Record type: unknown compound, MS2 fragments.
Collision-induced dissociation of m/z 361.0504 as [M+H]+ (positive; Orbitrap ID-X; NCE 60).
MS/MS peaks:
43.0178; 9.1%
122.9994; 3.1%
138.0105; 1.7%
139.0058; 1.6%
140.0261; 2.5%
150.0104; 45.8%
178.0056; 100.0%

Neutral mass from [M+H]+: 361.0504 - 1.0073 = 360.0431 Da.
The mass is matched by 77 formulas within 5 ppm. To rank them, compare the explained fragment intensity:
C17H14ClN2O3P +0.2 ppm, 100%
C18H14Cl2N2O2 -0.3 ppm, 100%
C11H7F3N6O5 +0.3 ppm, 100%
C9H9F5N6O2S +0.9 ppm, 100%
C12H11F2N4O5P -1.1 ppm, 100%
Both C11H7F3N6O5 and C18H14Cl2N2O2 rationalize the MS/MS pattern to the same extent, and the correct formula is C18H14Cl2N2O2 (-0.3 ppm, RDBE 12).
Interpretation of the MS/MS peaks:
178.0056 C9H5ClNO+, loss of C9H10ClNO
150.0104 C8H5ClN+, loss of C10H10ClNO2
122.9994 C7H4Cl+, loss of C11H11ClN2O2
43.0178 C2H3O+, loss of C16H12Cl2N2O
Each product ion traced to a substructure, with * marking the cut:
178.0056 *c1onc(-c2ccccc2Cl)c1*
The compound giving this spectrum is TGR5 Receptor Agonist, C18H14Cl2N2O2, SMILES Cc1onc(-c2ccccc2Cl)c1C(=O)N(C)c1ccc(Cl)cc1.
Structural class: Benzenoids > Benzene and substituted derivatives > Anilides
